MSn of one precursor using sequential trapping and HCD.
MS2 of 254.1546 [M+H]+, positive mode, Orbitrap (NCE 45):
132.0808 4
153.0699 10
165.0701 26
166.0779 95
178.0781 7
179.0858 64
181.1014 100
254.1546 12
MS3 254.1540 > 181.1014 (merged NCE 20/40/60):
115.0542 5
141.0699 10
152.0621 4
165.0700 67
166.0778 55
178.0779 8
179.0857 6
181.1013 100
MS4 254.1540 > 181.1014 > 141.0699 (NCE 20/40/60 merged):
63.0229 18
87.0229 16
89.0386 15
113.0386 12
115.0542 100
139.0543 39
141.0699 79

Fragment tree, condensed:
C17H20NO+ -(C3H7NO)-> C14H13+ -(C3H4)-> C11H9+
{"formula": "C17H19NO", "class": "Organic nitrogen compounds > Organonitrogen compounds > Amines", "name": "Nefopam", "smiles": "CN1CCOC(c2ccccc2)c2ccccc2C1"}
